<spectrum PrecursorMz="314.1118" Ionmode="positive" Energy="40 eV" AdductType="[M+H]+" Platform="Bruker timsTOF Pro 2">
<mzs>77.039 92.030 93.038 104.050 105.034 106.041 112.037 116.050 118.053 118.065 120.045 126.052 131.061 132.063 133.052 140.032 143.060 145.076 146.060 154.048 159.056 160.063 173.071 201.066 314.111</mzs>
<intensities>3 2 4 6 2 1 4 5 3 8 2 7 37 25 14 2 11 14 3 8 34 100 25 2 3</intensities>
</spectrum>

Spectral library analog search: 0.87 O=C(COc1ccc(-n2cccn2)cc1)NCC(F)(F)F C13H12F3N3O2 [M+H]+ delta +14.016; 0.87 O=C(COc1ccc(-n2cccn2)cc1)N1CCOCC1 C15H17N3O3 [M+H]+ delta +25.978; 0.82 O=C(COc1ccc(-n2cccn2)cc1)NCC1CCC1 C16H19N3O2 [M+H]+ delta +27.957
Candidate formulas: C14H14F3N3O2 (+2.3 ppm), C14H17F2N3OS (-4.8 ppm), C20H12FN3 (+9.6 ppm); 45 CHNOPSFCl formulas within 10 ppm
What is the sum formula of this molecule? C14H14F3N3O2
Report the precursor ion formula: C14H15F3N3O2+
Degrees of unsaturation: 8
Identify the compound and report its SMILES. CN(CC(F)(F)F)C(=O)COc1ccc(-n2cccn2)cc1
Molecule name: N-methyl-2-[4-(1H-pyrazol-1-yl)phenoxy]-N-(2,2,2-trifluoroethyl)acetamide
